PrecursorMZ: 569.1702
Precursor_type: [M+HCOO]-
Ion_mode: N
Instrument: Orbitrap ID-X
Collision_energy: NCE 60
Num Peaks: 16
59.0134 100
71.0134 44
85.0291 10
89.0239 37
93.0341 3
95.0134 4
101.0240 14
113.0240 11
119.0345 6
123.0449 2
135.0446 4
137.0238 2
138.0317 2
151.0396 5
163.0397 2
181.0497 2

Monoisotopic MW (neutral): 524.1741. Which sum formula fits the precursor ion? C22H33O17-. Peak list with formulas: 113.0240 C5H5O3-, 101.0240 C4H5O3-, 89.0239 C3H5O3-, 71.0134 C3H3O2-, 59.0134 C2H3O2-. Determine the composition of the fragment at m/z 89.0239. C3H5O3-. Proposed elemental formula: C21H32O15. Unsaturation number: 6. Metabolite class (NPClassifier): Terpenoids / Monoterpenoids. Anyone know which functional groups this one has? alcohol; glycoside. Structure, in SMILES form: OCC1=CC(O)C2(OC3OC(CO)C(O)C(O)C3O)C=COC(OC3OC(CO)C(O)C(O)C3O)C12. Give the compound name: Melittoside.
